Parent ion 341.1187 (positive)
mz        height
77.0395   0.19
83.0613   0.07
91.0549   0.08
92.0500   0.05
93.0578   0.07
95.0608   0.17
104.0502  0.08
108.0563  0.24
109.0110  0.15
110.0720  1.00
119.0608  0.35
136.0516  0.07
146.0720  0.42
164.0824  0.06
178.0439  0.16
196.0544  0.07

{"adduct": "[M+H]+", "formula": "C16H16N6OS", "precursor_ion": "C16H17N6OS+", "fragments": "146.0720 C8H8N3+, 119.0608 C7H7N2+, 110.0720 C5H8N3+, 108.0563 C5H6N3+, 77.0395 C6H5+", "rdbe": "12", "smiles": "Cn1cc(N2CCC(Sc3nncn3-c3ccccc3)C2=O)cn1", "instrument": "Bruker timsTOF Pro 2", "collision_energy": "60 eV", "ccs": "181.4"}
